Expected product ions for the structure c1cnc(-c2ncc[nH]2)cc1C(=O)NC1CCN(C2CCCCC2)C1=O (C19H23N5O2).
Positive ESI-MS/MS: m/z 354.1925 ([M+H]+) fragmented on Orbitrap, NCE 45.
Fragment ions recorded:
**large** 84.0445,144.0559,172.0509,215.0933
**medium** 55.0543,83.0856,112.1122,166.1230,171.0669,254.1043,272.1150
**small** 56.0496,226.1094,227.0933,354.1931
